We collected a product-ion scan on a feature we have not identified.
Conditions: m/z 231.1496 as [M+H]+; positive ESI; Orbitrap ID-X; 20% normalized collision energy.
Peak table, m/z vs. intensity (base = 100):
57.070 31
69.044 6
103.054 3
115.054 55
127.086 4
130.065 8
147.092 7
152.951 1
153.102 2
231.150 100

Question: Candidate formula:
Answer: C14H18N2O
Question: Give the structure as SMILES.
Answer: CC(C)(C)C(=O)N1N=CCC1c1ccccc1
